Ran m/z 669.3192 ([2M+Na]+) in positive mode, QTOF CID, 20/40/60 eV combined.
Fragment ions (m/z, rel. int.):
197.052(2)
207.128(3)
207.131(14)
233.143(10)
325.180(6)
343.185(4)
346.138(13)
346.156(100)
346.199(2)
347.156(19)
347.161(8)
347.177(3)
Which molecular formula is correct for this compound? C16H22FN3O3
Which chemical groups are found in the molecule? carboxylic acid, amide, tertiary amine, aniline nitrogen, benzene ring, piperazine, aryl fluoride
Connectivity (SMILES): CC(NC(=O)C(C)N1CCN(c2ccc(F)cc2)CC1)C(=O)O
